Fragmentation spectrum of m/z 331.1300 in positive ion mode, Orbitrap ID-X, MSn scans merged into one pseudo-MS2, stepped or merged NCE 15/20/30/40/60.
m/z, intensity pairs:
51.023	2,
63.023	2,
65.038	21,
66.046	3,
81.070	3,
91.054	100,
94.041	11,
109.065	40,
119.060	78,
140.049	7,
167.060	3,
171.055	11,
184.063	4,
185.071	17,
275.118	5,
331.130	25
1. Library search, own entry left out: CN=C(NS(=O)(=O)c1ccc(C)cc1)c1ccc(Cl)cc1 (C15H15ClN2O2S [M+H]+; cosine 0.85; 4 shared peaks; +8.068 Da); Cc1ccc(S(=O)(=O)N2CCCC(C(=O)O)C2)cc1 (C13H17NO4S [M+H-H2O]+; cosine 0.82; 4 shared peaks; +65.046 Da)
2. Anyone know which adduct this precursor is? [M+H]+
3. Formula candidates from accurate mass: C10H15F5N6O (-0.1 ppm), C18H14N6O (-0.6 ppm), C23H16F2 (+2.2 ppm), C11H20F2N2O7 (-3.4 ppm), C17H18N2O5 (+3.5 ppm); 30 CHNOPSFCl formulas within 5 ppm
4. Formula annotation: C18H14N6O
5. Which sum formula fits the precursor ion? C18H15N6O+
6. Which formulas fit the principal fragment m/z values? 171.055 C10H7N2O+; 91.054 C7H7+
7. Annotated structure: Cc1ccc(-n2nnc(C(=O)Nc3cccc4ncccc34)n2)cc1
